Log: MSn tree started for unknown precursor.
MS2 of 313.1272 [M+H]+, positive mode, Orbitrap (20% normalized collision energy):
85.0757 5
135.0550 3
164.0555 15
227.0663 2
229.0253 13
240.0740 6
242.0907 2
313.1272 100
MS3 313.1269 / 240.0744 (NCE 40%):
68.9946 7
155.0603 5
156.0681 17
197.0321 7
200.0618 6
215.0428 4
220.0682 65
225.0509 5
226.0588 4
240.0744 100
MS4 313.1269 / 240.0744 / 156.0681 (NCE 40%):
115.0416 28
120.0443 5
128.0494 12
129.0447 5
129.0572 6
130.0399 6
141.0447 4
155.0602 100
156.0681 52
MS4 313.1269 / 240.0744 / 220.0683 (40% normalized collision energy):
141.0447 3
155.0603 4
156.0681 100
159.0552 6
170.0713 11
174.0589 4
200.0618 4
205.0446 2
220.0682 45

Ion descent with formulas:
C14H16F3N4O+, minus C3H7NO gives C11H9F3N3+, minus CHF3N gives C10H8N2+
C14H16F3N4O+, minus C3H7NO gives C11H9F3N3+, minus FH gives C11H8F2N3+
Top-ranked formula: C14H15F3N4O. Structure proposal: CCNC(=O)CN(C)c1nc(C(F)(F)F)nc2ccccc12.
